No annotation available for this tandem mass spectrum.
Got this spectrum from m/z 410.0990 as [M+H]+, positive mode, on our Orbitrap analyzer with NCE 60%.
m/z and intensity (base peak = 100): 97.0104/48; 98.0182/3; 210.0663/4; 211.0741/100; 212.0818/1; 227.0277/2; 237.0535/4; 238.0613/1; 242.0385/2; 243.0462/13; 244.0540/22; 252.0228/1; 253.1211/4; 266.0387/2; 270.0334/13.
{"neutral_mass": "409.0919", "precursor_ion": "C21H20N3O2S2+", "fragments": "270.0334 C13H8N3O2S+, 244.0540 C12H10N3OS+, 97.0104 C5H5S+", "formula": "C21H19N3O2S2", "rdbe": "14", "groups": "amide, lactam, benzene ring, pyridine, thiophene", "smiles": "CC(C)N1C(=O)c2cccnc2Sc2cc(NC(=O)Cc3ccsc3)ccc21"}
